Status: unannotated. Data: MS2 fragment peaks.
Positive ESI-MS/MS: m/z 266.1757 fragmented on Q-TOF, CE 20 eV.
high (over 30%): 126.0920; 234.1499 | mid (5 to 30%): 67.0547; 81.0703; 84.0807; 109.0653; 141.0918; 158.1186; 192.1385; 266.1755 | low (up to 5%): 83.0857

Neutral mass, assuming [M+H]+: 266.1757 - 1.0073 = 265.1684 Da.
Filtering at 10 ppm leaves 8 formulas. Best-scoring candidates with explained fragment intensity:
C8H23N7OS -0.2 ppm, 76%
C15H23NO3 +2.4 ppm, 100%
C9H24N5O2P +6.3 ppm, 90%
C8H20FN7O2 +8.2 ppm, 76%
The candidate C15H23NO3 wins on explained fragment intensity; error +2.4 ppm, RDBE 5.
Product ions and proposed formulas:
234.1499 C14H20NO2+, loss of methanol (CH4O)
192.1385 C12H18NO+, loss of C3H6O2 (methyl acetate or propionic acid)
158.1186 C8H16NO2+, loss of C7H8O
141.0918 C8H13O2+, loss of C7H11NO
126.0920 C7H12NO+, loss of C8H12O2
109.0653 C7H9O+, loss of C8H15NO2
84.0807 C5H10N+, loss of C10H14O3
81.0703 C6H9+, loss of C9H15NO3
67.0547 C5H7+, loss of C10H17NO3
Proposed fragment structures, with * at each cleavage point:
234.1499 *C(=O)CC1(NC(=O)CC2C=CCC2)CCCC1
192.1385 *C1(NC(=O)CC2C=CCC2)CCCC1
158.1186 *NC1(CC(=O)OC)CCCC1
141.0918 *C1(CC(=O)OC)CCCC1
Identity: methyl 2-{1-[2-(cyclopent-2-en-1-yl)acetamido]cyclopentyl}acetate, C15H23NO3, structure COC(=O)CC1(NC(=O)CC2C=CCC2)CCCC1.
